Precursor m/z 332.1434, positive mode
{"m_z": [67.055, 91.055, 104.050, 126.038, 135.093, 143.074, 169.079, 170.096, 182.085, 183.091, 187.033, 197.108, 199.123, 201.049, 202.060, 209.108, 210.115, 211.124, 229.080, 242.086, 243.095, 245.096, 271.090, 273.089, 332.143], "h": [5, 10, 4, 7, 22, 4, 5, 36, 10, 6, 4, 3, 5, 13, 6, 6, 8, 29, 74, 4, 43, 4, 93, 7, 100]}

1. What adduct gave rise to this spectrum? [M+H]+
2. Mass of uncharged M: 331.1354
3. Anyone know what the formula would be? C17H21N3O2S
4. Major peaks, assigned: 271.090 C15H15N2OS+; 243.095 C14H15N2S+; 229.080 C13H13N2S+; 201.049 C11H9N2S+; 182.085 C12H10N2+
5. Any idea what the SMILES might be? CON(C)C(=O)CSc1nc2c(n1-c1ccccc1)CCCC2
6. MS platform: Bruker timsTOF Pro 2
7. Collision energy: 20/40/60 eV combined
8. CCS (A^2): 178.8
